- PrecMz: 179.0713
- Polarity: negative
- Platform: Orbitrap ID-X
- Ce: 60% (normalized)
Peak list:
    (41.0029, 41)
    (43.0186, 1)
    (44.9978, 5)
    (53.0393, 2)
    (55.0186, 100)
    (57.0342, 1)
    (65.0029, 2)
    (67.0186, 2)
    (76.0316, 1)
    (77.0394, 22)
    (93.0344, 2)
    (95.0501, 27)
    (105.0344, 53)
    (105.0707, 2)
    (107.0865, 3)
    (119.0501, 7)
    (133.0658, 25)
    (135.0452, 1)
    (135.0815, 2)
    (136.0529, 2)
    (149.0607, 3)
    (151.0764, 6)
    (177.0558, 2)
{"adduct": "[M-H]-", "neutral_mass": "180.0786", "neutral_losses": "C3H6O2 (C3H6O2 (methyl acetate or propionic acid)) to 105.0344", "formula": "C10H12O3", "rdbe": "5", "groups": "aldehyde, phenol, benzene ring", "smiles": "CCc1cc(O)c(C)c(O)c1C=O"}
